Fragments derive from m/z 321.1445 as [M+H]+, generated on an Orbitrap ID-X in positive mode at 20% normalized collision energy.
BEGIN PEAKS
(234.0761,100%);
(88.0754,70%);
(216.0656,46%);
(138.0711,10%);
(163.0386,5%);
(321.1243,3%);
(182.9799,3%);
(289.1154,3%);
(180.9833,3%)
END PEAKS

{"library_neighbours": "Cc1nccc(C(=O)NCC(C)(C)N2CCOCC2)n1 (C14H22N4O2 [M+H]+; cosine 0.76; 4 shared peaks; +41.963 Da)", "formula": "C16H20N2O5", "rdbe": "8", "groups": "carboxylic acid, amide, benzene ring, morpholine", "smiles": "O=C(O)CCCC(=O)Nc1ccccc1C(=O)N1CCOCC1"}
